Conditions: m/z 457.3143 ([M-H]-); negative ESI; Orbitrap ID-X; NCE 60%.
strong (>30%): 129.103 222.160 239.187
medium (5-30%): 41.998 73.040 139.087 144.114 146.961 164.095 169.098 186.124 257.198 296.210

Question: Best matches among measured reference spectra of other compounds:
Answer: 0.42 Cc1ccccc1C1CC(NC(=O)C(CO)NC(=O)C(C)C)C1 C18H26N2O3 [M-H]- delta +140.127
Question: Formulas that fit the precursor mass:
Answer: C21H42N6O5 (-0.2 ppm), C17H38F4N10 (-0.3 ppm), C24H47ClN4S (+1.3 ppm), C26H44F2O4 (+1.8 ppm), C15H43N10O4P (+2.1 ppm); 22 CHNOPSFCl formulas within 5 ppm
Question: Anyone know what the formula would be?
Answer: C21H42N6O5
Question: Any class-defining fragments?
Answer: 41.998 = cyanate
Question: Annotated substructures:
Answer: amide; alcohol; primary amine
Question: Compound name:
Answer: LSKL, Inhibitor of Thrombospondin (TSP-1)
Question: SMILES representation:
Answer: CC(C)CC(N)C(=O)NC(CO)C(=O)NC(CCCCN)C(=O)NC(CC(C)C)C(N)=O
